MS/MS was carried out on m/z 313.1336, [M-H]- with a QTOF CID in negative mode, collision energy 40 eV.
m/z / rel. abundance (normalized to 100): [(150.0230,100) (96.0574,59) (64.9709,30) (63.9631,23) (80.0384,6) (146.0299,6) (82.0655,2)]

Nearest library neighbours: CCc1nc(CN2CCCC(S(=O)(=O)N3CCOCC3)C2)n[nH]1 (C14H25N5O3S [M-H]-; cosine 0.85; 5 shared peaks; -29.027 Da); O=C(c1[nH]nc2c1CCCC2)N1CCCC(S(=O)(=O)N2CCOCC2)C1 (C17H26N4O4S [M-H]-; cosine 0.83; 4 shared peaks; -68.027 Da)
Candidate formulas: C13H22N4O3S (-1.2 ppm), C9H21F2N6O2P (-7.3 ppm), C19H23O2P (-8.6 ppm); 40 CHNOPSFCl formulas within 10 ppm
What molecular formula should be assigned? C13H22N4O3S
Proposed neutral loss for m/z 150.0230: C9H13N3
Annotation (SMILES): O=S(=O)(C1CCCN(Cc2ncc[nH]2)C1)N1CCOCC1
